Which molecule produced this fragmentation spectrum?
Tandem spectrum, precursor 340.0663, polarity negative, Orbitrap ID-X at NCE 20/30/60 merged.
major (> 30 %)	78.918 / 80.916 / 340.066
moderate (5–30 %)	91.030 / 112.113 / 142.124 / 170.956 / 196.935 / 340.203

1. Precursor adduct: [M-H]-
2. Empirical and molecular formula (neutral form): C14H20BrN3O2
3. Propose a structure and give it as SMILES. O=C(Nc1ccncc1Br)N1CCOCC1CC(C)C
